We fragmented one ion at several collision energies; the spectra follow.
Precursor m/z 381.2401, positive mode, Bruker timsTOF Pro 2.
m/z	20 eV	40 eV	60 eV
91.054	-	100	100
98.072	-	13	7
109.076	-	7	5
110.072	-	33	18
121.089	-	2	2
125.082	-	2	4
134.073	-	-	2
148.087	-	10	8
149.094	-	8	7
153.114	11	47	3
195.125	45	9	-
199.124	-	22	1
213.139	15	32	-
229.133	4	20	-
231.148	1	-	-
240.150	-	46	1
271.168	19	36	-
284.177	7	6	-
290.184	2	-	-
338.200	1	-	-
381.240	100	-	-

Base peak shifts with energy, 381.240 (C21H29N6O+) first, then 91.054 (C7H7+) at the top of the ramp.
The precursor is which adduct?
[M+H]+
Peak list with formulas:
271.168 C14H19N6+; 240.150 C15H18N3+; 229.133 C14H17N2O+; 213.139 C14H17N2+; 199.124 C13H15N2+; 195.125 C9H15N4O+; 153.114 C7H13N4+; 148.087 C8H10N3+
So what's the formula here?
C21H28N6O
Structure, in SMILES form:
c1(C)c(C2COCCN2Cc2n[nH]c(CC)n2)c(C)nn1Cc1ccccc1
